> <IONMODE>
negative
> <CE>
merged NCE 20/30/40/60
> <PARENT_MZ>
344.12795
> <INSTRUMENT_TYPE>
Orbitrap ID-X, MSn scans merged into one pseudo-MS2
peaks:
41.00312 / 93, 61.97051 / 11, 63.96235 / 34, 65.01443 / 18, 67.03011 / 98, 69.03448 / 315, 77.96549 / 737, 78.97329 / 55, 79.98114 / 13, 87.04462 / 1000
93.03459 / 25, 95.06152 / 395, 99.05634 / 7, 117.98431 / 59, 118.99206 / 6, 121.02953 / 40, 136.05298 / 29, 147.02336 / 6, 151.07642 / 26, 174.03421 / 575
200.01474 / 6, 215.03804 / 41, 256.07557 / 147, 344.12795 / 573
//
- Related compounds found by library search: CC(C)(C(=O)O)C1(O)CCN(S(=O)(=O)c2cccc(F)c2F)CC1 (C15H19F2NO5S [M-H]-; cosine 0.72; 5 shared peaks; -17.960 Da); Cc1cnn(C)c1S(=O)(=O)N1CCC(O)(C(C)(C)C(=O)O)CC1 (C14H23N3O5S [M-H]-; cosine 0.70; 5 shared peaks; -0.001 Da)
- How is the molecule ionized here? [M-H]-
- Formulas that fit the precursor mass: C15H16FN7O2 (+0.8 ppm), C14H23N3O5S (-1.8 ppm), C16H24ClNO5 (+2.7 ppm); 31 CHNOPSFCl formulas within 5 ppm
- What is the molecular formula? C14H23N3O5S
- PRECURSOR_FORMULA: C14H22N3O5S-
- Major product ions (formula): 174.03421 C5H8N3O2S-, 87.04462 C4H7O2-, 77.96549 NO2S-
- Which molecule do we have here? 2-{1-[(1-ethyl-1H-pyrazol-4-yl)sulfonyl]-4-hydroxypiperidin-4-yl}-2-methylpropanoic acid
- What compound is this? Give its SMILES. CCn1cc(S(=O)(=O)N2CCC(O)(C(C)(C)C(=O)O)CC2)cn1
